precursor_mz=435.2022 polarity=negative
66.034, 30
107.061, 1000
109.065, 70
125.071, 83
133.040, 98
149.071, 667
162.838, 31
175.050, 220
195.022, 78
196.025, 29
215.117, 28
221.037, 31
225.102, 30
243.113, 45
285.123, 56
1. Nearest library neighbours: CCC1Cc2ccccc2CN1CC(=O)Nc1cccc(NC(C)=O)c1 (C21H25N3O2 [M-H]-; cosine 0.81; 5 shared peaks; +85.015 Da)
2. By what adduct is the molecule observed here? [M-H]-
3. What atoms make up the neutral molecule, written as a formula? C24H28N4O4
4. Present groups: amide; benzene ring
5. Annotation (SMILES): CC(=O)Nc1cccc(NC(=O)C2CCC(C(=O)Nc3cccc(NC(C)=O)c3)CC2)c1
6. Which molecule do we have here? N,N'-bis[3-(acetylamino)phenyl]cyclohexane-1,4-dicarboxamide
7. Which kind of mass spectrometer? Orbitrap ID-X
8. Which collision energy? NCE 60%
